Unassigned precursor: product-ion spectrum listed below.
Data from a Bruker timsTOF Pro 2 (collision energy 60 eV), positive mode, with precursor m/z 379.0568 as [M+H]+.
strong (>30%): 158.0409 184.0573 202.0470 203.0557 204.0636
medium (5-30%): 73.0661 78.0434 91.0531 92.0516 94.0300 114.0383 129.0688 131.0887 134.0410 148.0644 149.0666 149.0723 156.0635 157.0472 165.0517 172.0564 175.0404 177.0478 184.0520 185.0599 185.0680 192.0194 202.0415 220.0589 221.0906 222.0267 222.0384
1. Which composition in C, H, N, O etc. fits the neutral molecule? C17H12F2N2O4S
2. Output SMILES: S(=O)(=O)(Nc1ccc(F)cc1-c1ccc(F)cc1)c1c[nH]c(C(=O)O)c1
3. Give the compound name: 4-({4',5-difluoro-[1,1'-biphenyl]-2-yl}sulfamoyl)-1H-pyrrole-2-carboxylic acid
